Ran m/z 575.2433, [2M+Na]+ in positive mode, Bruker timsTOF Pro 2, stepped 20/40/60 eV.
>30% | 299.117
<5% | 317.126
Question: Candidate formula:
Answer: C15H17FN2O2
Question: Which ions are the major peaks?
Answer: 299.117 C15H17FN2NaO2+
Question: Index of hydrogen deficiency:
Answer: 8
